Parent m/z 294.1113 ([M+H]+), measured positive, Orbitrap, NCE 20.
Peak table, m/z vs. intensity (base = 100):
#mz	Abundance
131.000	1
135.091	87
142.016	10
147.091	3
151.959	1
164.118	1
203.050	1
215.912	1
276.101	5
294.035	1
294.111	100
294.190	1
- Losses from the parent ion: H2O (water) to 276.101
- Molecular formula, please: C13H16ClN5O
- Resolved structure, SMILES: c1(C2(O)CCN(c3ncncc3Cl)CC2)ccnn1C
